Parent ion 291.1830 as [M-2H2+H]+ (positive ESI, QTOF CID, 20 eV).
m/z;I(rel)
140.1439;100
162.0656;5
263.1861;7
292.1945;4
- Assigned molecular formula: C15H26N4O2
- Give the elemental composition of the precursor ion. C15H23N4O2+
- Candidate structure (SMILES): Cc1noc(C(C)NC(=O)C(C(C)C)N2CCCCC2)n1
